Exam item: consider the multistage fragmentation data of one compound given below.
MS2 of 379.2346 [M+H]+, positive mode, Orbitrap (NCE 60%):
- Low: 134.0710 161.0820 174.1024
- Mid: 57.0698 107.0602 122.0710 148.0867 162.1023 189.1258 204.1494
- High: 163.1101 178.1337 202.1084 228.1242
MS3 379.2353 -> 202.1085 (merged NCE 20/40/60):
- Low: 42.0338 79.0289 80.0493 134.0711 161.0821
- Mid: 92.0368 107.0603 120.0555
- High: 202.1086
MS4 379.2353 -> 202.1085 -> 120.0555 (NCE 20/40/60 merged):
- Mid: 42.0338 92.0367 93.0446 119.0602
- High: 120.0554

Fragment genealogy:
C20H27N8+ -(C10H15N3)-> C10H12N5+ -(C4H6N2)-> C6H6N3+
- Formula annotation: C20H26N8
- Top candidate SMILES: Cc1ccn(-c2ccc(N3CCN(c4ccc(C(C)(C)C)nn4)CC3)nn2)n1
